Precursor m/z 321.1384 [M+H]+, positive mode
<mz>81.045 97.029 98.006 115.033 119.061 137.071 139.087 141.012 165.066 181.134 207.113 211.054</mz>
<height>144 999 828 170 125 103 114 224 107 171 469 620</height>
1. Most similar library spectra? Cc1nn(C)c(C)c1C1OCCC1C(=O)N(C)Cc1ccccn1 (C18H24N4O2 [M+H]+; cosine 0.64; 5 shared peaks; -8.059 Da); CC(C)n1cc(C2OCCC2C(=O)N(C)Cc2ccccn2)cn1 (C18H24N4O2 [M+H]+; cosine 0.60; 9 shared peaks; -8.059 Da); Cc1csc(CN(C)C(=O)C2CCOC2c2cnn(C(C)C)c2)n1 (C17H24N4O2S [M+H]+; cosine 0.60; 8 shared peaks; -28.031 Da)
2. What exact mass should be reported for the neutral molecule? 320.1307
3. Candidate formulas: C13H14F2N8 (+0.5 ppm), C23H16N2 (-0.7 ppm), C15H20N4O2S (+1.3 ppm), C12H19ClF2N6 (-5.2 ppm); 49 CHNOPSFCl formulas within 10 ppm
4. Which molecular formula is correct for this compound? C15H20N4O2S
5. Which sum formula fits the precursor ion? C15H21N4O2S+
6. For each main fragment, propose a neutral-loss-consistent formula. 211.054 C9H11N2O2S+; 207.113 C11H15N2O2+; 141.012 C5H5N2OS+; 98.006 C4H4NS+; 97.029 C5H5O2+
7. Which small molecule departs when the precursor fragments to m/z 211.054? C6H10N2
8. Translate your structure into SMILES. CC(C)n1cc(C2OCCC2C(=O)NCc2nccs2)cn1
9. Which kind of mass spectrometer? Bruker timsTOF Pro 2
10. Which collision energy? 20/40/60 eV combined
11. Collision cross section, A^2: 169.3
